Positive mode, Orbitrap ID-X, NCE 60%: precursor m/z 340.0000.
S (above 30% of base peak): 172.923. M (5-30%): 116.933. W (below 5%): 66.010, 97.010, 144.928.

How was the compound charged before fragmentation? [M+H]+. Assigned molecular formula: C14H14BrNO2S. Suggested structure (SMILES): O=C(c1ccc(Br)o1)N1CCC(c2cccs2)CC1.
